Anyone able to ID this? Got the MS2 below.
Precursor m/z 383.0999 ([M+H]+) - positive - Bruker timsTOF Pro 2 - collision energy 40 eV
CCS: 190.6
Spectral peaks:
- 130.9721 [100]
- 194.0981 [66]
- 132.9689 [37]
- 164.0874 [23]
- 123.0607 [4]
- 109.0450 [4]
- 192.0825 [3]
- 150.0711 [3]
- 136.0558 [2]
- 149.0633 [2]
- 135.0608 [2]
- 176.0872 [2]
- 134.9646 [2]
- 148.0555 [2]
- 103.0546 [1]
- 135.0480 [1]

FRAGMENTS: 194.0981 C11H13FNO+; 164.0874 C10H11FN+; 130.9721 C5H4ClS+
DIAGNOSTIC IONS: 109.0450 = fluorobenzyl
FORMULA: C18H20ClFN2O2S
SMILES: CN(Cc1ccc(Cl)s1)C(=O)CN1CCOC(c2ccccc2F)C1
